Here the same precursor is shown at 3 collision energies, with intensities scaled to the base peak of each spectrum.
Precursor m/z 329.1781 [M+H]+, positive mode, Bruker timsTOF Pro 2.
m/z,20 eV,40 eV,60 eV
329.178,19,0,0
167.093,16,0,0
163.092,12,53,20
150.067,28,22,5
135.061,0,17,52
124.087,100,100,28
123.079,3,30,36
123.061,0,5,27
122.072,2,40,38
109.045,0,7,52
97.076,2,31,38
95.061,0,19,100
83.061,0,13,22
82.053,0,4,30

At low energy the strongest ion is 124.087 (C6H10N3+), but at high energy 95.061 (C5H7N2+) outgrows it.
Question: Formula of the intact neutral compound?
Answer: C18H21FN4O
Question: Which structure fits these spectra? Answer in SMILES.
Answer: Cc1nccc(CNC(=O)NC2c3cccc(F)c3CCC2C)n1
